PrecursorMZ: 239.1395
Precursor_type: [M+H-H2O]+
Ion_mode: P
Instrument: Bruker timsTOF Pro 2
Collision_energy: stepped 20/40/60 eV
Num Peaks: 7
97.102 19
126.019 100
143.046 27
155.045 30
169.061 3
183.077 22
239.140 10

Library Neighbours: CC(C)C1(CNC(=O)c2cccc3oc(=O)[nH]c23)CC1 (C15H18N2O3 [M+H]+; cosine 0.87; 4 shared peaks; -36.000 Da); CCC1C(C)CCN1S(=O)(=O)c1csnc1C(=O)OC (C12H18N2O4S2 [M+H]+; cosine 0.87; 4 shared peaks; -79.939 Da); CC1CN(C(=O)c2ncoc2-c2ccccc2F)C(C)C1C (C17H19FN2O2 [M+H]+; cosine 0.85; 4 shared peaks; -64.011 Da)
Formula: C12H20N2O4
Neutral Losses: C4H8 (butene) to 183.077
Rdbe: 4
Smiles: COc1cc(C(=O)NCC(O)CC(C)(C)C)on1
Name: N-(2-hydroxy-4,4-dimethylpentyl)-3-methoxy-1,2-oxazole-5-carboxamide
